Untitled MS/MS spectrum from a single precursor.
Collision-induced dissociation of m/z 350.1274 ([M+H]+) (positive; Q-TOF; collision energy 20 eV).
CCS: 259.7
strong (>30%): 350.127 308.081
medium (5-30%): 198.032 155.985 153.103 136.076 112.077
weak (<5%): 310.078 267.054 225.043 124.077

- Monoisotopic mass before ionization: 349.1193
- Which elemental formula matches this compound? C17H20ClN3O3
- Connectivity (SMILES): o1nc(C)cc1C1CCCN1C(=O)c1cnc(OC(C)C)c(Cl)c1
